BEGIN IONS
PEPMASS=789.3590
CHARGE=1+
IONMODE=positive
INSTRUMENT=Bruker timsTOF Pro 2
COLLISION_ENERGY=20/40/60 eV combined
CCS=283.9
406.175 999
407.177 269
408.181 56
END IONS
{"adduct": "[2M+Na]+", "formula": "C21H25N3O4", "fragments": "406.175 C21H25N3NaO4+"}
